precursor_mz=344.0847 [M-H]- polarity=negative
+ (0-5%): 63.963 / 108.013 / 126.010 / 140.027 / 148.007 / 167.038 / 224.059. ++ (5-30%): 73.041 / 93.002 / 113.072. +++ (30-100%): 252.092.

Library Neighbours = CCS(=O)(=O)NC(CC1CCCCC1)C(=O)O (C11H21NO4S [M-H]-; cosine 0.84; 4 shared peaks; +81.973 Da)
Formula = C14H20ClN3O3S
Fragments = 252.092 C12H15ClN3O-; 113.072 C5H9N2O-; 108.013 C2H6NO2S-; 93.002 C2H5O2S-; 73.041 C2H5N2O-
Smiles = CCS(=O)(=O)NCC(=O)NC1CCN(c2cccc(Cl)c2)C1
Instrument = Bruker timsTOF Pro 2
Collision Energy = 40 eV
Ccs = 185.8
